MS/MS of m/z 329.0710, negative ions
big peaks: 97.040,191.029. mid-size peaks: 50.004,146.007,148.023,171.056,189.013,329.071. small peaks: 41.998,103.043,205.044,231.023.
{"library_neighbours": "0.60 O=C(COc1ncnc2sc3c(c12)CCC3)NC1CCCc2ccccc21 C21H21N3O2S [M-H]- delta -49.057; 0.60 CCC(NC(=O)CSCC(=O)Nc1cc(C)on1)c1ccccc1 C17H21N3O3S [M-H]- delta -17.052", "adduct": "[M-H]-", "candidate_formulas": "C11H19FO8S (-0.6 ppm), C15H14N4O3S (-1.2 ppm), C8H20ClN6O2PS (-3.6 ppm); 41 CHNOPSFCl formulas within 5 ppm", "formula": "C15H14N4O3S", "fragments": "205.044 C10H9N2OS-; 191.029 C9H7N2OS-; 189.013 C9H5N2OS-; 97.040 C4H5N2O-; 50.004 C3N-", "diagnostic_ions": "41.998 = cyanate", "smiles": "Cc1cc(NC(=O)Cn2cnc3sc4c(c3c2=O)CCC4)no1", "instrument": "Orbitrap ID-X, MSn scans merged into one pseudo-MS2", "collision_energy": "stepped or merged NCE 20/30/40/60"}
